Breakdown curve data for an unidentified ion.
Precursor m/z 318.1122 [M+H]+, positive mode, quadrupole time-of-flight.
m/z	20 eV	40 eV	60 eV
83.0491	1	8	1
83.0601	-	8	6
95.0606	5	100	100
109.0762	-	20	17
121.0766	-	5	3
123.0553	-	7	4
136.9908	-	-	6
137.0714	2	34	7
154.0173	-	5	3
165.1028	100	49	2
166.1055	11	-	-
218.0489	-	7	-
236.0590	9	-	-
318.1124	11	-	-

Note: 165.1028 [C9H13N2O+] is the top peak at low CE, replaced by 95.0606 [C5H7N2+] once the energy is high.
Question: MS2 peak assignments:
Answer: 165.1028 C9H13N2O+, 137.0714 C7H9N2O+, 109.0762 C6H9N2+, 95.0606 C5H7N2+
Question: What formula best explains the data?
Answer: C15H16ClN5O
Question: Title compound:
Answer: 5-chloro-6-{[(2R,3S)-2-(1-methyl-1H-pyrazol-4-yl)oxan-3-yl]amino}pyridine-3-carbonitrile
Question: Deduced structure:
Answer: Cn1cc(C2OCCCC2Nc2ncc(C#N)cc2Cl)cn1
